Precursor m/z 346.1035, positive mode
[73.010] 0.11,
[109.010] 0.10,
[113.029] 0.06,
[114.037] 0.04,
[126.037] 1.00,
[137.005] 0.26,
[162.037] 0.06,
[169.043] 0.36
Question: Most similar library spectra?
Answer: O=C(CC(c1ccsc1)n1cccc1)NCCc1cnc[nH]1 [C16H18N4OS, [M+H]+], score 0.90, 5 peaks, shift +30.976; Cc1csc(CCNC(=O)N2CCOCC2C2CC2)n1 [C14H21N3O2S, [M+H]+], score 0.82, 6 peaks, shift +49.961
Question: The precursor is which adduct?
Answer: [M+H]+
Question: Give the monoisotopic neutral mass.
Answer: 345.0970
Question: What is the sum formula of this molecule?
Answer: C17H19N3OS2
Question: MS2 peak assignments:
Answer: 169.043 C7H9N2OS+; 162.037 C9H8NS+; 137.005 C7H5OS+; 126.037 C6H8NS+; 109.010 C6H5S+
Question: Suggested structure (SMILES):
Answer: Cc1csc(CCNC(=O)CC(c2ccsc2)n2cccc2)n1
Question: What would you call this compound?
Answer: EiM08-39271
Question: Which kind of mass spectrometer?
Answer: Orbitrap ID-X
Question: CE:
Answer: 60% (normalized)
